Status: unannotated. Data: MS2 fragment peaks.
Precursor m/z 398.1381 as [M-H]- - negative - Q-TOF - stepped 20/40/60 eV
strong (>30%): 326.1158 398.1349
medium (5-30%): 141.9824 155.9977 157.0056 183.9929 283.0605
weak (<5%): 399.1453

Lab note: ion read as [M-H]-, so M = 398.1381 + 1.0073 = 399.1454 Da.
Of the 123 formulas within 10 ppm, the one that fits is C19H26ClNO6 (+1.3 ppm, RDBE 7).
Assign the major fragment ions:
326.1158 C16H21ClNO4-, loss of C3H4O2
183.9929 C8H5ClO3-, loss of C11H20NO3
157.0056 C7H6ClO2-, loss of C12H19NO4
155.9977 C7H5ClO2-, loss of C12H20NO4
What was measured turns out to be COc1cc(C(=O)N(CCC(=O)O)C2CCOCC2)cc(Cl)c1OC(C)C, i.e. C19H26ClNO6.
